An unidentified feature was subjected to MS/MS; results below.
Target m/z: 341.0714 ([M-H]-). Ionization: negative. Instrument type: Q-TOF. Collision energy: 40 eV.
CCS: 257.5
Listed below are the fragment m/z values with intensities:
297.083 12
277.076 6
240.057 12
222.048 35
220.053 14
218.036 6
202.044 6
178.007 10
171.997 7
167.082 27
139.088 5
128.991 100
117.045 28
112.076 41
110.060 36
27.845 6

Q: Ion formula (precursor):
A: C15H15ClFN2O4-
Q: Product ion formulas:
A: 128.991 C6H3ClF-, 112.076 C6H10NO-, 110.060 C6H8NO-
Q: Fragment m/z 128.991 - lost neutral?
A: C9H12N2O4
Q: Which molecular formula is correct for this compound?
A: C15H16ClFN2O4
Q: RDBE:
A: 8
Q: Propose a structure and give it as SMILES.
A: CNC(=O)C1CCC(C(=O)O)N(C(=O)c2cc(F)cc(Cl)c2)C1
